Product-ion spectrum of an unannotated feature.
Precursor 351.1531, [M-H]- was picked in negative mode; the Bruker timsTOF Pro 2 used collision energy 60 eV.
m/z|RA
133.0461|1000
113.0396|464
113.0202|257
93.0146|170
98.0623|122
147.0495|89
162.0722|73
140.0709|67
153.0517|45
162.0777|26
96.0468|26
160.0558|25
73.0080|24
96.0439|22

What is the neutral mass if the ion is [M-H]-? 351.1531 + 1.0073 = 352.1604 Da.
Mass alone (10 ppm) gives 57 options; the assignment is C18H22F2N2O3, error +1.5 ppm, RDBE 8.
Fragment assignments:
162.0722 C10H9FN-, loss of C8H12FNO3
153.0517 C9H7F2-, loss of C9H14N2O3
147.0495 C9H6FN-, loss of C9H15FNO3
140.0709 C7H10NO2-, loss of C11H11F2NO
133.0461 C9H6F-, loss of C9H15FN2O3
113.0396 C9H5-, loss of C9H16F2N2O3
113.0202 C6H3F2-, loss of C12H18N2O3
98.0623 C5H8NO-, loss of C13H13F2NO2
93.0146 C6H2F-, loss of C12H19FN2O3
Substructures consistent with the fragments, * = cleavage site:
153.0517 *C1(c2ccc(F)cc2F)CC1
140.0709 *C1(O)CCCN(C(C)=O)C1
113.0202 *c1ccc(F)cc1F
The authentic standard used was 1-acetyl-N-{[1-(2,4-difluorophenyl)cyclopropyl]methyl}-3-hydroxypiperidine-3-carboxamide, C18H22F2N2O3, SMILES CC(=O)N1CCCC(O)(C(=O)NCC2(c3ccc(F)cc3F)CC2)C1.
